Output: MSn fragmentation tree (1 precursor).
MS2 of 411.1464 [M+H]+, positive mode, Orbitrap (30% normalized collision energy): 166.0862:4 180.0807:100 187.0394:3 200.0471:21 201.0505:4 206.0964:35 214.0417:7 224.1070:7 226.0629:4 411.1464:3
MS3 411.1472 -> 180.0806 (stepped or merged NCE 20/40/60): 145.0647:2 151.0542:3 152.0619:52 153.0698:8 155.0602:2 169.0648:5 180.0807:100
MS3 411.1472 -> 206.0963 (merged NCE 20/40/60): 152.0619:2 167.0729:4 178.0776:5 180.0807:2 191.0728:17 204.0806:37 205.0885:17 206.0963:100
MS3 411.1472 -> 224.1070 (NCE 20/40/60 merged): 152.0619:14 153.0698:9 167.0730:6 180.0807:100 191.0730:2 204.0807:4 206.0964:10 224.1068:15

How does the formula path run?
C23H24ClN2O3+ -(C10H14ClNO3)-> C13H10N+
C23H24ClN2O3+ -(C8H12ClNO3)-> C15H12N+
C23H24ClN2O3+ -(C8H10ClNO2)-> C15H14NO+
formula: C23H23ClN2O3
smiles: COc1cc(NCC(O)Cn2c3ccccc3c3ccccc32)c(OC)cc1Cl
